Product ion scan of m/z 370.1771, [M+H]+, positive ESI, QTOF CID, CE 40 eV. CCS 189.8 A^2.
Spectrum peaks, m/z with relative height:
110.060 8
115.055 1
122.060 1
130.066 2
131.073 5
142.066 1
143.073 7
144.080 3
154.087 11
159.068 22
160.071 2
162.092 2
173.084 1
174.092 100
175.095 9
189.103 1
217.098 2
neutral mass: 369.1689
precursor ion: C20H24N3O4+
fragments: 174.092 C11H12NO+, 159.068 C10H9NO+, 154.087 C8H12NO2+, 143.073 C10H9N+, 110.060 C6H8NO+
formula: C20H23N3O4
rdbe: 11
groups: methoxy; urea; benzene ring; indole
smiles: COCOc1ccc(NC(=O)NCCc2c[nH]c3ccc(OC)cc23)cc1
